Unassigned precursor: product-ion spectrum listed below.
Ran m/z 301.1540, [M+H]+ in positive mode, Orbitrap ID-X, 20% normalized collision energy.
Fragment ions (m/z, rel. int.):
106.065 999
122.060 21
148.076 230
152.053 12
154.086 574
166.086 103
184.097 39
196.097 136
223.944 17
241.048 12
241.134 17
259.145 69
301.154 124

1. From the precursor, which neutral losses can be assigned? C2H2O (ketene) to 259.145
2. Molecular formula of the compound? C17H20N2O3
3. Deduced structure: CC(=O)N(CN1C(=O)C2CCCCC2C1=O)c1ccccc1
